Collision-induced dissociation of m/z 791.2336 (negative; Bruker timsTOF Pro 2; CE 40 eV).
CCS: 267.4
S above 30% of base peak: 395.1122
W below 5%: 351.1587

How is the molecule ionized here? [2M-H]-. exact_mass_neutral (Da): 396.1198. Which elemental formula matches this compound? C21H15F3N4O. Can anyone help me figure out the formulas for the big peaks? 395.1122 C21H14F3N4O-.
